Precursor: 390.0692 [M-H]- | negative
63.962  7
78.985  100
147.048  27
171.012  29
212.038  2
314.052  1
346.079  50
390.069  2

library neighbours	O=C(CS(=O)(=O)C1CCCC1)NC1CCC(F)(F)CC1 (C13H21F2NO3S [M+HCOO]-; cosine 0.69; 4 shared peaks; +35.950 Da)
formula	C15H21NO7S2
fragments	346.079 C14H20NO5S2-; 171.012 C7H7O3S-; 78.985 CH3O2S-
groups	carboxylic acid; sulfone; methoxy; sulfonamide; benzene ring
smiles	COc1ccc(S(=O)(=O)N2CCCC(S(C)(=O)=O)CC2)cc1C(=O)O
instrument	Orbitrap ID-X
collision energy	NCE 20
